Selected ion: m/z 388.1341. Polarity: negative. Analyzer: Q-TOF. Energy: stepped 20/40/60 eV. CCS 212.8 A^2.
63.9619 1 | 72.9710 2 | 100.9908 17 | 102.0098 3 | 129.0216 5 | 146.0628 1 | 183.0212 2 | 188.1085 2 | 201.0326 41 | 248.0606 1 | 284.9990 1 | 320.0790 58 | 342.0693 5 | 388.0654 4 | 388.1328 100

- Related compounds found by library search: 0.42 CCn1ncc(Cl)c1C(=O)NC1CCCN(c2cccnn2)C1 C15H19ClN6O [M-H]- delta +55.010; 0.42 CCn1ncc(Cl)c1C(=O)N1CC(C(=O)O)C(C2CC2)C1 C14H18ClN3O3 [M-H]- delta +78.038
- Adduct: [M-H]-
- Monoisotopic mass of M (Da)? 389.1409
- Formula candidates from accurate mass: C19H23N3O4S (+1.2 ppm), C21H25Cl2N3 (-3.0 ppm), C13H24N7O3PS (+3.8 ppm), C10H28N7O3PS2 (-4.9 ppm), C22H25ClFNS (+8.6 ppm); 112 CHNOPSFCl formulas within 10 ppm
- What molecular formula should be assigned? C19H23N3O4S
- Annotate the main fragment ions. 342.0693 C17H14N2O4S-, 201.0326 C7H9N2O3S-
- What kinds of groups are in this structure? amide; methoxy; sulfonamide; benzene ring; pyridine; piperidine
- Structure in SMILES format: C(=O)(c1ccccc1)N1CCCC(S(=O)(=O)NCc2ccnc(OC)c2)C1
- Give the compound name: 1-benzoyl-N-[(2-methoxypyridin-4-yl)methyl]piperidine-3-sulfonamide
